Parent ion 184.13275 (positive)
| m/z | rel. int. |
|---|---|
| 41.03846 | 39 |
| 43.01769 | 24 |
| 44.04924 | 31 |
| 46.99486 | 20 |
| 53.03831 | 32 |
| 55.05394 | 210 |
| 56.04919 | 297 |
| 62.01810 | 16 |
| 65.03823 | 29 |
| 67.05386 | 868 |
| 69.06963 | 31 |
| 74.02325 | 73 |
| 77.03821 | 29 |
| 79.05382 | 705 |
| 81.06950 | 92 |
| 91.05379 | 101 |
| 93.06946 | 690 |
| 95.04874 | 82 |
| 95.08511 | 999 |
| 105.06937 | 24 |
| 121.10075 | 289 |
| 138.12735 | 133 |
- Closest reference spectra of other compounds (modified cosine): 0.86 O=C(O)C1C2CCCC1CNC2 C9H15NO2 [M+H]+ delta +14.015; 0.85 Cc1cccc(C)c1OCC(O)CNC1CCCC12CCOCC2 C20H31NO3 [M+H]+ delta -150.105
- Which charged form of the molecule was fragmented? [M+H]+
- Give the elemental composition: C10H17NO2
- Key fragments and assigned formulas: 95.08511 C7H11+, 93.06946 C7H9+, 79.05382 C6H7+, 67.05386 C5H7+, 56.04919 C3H6N+
- Structure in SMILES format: O=C(O)C1CCC2CCCCC2N1
- Instrument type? Orbitrap ID-X
- Which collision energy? 60% (normalized)
